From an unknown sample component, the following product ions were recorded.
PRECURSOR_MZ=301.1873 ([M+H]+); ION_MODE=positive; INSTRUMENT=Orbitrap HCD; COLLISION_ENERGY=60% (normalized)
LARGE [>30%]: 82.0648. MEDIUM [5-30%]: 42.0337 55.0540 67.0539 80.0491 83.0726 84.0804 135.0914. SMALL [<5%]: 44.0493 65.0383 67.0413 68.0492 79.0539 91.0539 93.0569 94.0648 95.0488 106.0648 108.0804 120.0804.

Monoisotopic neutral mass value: 300.1811. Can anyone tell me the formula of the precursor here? C14H21N8+. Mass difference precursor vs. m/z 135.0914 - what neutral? C6H10N6. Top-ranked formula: C14H20N8. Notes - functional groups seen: tertiary amine, pyrrolidine. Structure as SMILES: c1c(C2CC2)nnn1C1CCN(Cc2nnnn2C2CC2)C1.
